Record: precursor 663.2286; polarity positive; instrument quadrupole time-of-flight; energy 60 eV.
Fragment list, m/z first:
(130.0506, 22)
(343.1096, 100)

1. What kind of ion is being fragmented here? [2M+Na]+
2. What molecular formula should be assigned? C16H20N2O3S
3. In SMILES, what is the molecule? COc1ccc(C(C)C)cc1S(=O)(=O)Nc1ncccc1C
